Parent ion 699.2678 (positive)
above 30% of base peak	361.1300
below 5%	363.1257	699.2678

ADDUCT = [2M+Na]+
FORMULA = C17H23ClN2O3
RDBE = 7
INSTRUMENT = Bruker timsTOF Pro 2
COLLISION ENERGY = stepped 20/40/60 eV
CCS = 277.4
